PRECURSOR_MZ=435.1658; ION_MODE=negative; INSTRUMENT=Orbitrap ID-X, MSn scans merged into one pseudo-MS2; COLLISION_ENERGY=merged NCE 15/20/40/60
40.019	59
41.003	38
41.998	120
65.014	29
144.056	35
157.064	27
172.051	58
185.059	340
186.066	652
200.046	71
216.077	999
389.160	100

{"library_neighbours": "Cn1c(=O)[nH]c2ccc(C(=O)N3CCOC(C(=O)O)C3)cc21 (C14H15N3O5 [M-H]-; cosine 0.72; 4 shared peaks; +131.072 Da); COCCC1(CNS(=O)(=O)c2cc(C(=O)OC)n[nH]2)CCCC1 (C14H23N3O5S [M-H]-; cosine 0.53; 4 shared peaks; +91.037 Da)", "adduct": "[M+HCOO]-", "formula": "C22H22N4O3", "fragments": "389.160 C22H21N4O3-, 216.077 C11H10N3O2-, 186.066 C10H8N3O-, 185.059 C10H7N3O-, 41.998 CNO-", "diagnostic_ions": "41.998 = cyanate", "rdbe": "14", "smiles": "COCc1cc(=O)n(CC(=O)Nc2ccc3c(c2)CCC3)c(-c2ccncc2)n1"}
